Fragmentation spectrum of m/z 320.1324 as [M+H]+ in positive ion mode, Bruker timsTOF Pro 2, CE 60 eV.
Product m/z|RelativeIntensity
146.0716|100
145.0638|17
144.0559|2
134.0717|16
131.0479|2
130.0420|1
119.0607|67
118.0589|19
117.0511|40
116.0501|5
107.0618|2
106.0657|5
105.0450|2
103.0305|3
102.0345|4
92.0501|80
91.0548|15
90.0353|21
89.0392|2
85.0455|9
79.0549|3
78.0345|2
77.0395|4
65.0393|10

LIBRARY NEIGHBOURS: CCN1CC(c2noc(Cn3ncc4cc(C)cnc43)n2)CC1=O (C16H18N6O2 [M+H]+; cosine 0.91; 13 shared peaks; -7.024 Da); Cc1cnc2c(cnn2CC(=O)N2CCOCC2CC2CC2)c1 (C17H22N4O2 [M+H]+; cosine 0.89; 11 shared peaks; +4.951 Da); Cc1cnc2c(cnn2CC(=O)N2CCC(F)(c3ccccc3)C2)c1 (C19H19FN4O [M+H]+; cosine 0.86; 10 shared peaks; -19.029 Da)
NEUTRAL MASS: 319.1245
CANDIDATE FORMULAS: C12H24F3NOS2 (-0.1 ppm), C7H17ClF3N9 (+1.2 ppm), C15H15F2N5O (+2.1 ppm), C10H21F3N3O3P (-6.7 ppm); 41 CHNOPSFCl formulas within 10 ppm
FORMULA: C15H15F2N5O
SMILES: Cc1cnc2c(cnn2Cc2nc(C3CCC(F)(F)C3)no2)c1
